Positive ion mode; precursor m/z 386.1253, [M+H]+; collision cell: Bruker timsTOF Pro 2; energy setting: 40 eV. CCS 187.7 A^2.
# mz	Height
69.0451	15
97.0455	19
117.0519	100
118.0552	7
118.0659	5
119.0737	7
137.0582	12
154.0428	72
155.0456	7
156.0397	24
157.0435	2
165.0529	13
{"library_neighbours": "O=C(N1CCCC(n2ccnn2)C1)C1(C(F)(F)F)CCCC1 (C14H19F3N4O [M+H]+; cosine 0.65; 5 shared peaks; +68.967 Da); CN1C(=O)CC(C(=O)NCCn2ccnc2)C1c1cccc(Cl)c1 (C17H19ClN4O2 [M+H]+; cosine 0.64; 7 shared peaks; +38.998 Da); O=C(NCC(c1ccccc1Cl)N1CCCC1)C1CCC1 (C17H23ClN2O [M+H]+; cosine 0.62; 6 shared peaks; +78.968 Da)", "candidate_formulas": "C16H24ClF3NO2P (-1.3 ppm), C18H19ClF3N3O (+3.0 ppm), C15H17F2N5O5 (-4.5 ppm); 124 CHNOPSFCl formulas within 10 ppm", "formula": "C18H19ClF3N3O", "precursor_ion": "C18H20ClF3N3O+", "smiles": "O=C(NCC(c1ccc(Cl)cc1)n1ccnc1)C1CCCC1C(F)(F)F", "name": "rac-(1R,2R)-N-[2-(4-chlorophenyl)-2-(1H-imidazol-1-yl)ethyl]-2-(trifluoromethyl)cyclopentane-1-carboxamide"}
